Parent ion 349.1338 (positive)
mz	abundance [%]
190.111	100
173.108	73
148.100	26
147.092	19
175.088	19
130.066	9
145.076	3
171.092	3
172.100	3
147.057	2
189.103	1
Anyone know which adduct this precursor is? [M+H]+
Molecular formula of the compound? C16H20N4O3S
Write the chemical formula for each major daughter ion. 190.111 C11H14N2O+, 173.108 C11H13N2+, 148.100 C9H12N2+
Please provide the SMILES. CCn1cc(S(=O)(=O)N2CCCc3cccc(NC(C)=O)c32)cn1
Compound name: N-{1-[(1-ethyl-1H-pyrazol-4-yl)sulfonyl]-1,2,3,4-tetrahydroquinolin-8-yl}acetamide
Instrument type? Bruker timsTOF Pro 2
Energy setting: 20/40/60 eV combined
CCS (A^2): 257.9
